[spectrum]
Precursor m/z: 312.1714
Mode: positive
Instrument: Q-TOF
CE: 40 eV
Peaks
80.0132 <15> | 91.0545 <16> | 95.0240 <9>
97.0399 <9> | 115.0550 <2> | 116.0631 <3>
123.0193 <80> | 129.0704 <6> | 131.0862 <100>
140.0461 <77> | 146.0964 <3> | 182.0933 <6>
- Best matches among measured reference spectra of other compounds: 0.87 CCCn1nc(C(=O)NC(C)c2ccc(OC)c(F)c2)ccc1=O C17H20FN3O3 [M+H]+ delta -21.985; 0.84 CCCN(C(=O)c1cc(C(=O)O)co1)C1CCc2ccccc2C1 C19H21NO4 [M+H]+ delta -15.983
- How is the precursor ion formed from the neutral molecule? [M+H]+
- Top-ranked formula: C18H21N3O2
- Do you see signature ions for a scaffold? 91.0545 = benzyl/tropylium
- Notes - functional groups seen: amide, benzene ring
- Any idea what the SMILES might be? CCCn1nc(C(=O)NC2CCCc3ccccc32)ccc1=O
